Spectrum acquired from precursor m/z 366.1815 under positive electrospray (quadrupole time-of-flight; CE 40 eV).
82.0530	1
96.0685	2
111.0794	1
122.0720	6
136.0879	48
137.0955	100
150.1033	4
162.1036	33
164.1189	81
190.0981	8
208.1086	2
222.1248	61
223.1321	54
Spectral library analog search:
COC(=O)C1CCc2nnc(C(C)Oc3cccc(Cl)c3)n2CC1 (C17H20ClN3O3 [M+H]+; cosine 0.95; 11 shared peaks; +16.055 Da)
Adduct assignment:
[M+H]+
Determine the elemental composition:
C21H23N3O3
Can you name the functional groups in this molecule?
ester; methoxy; benzene ring
Annotated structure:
COC(=O)C1CCc2nnc(C(C)Oc3ccc4ccccc4c3)n2CC1
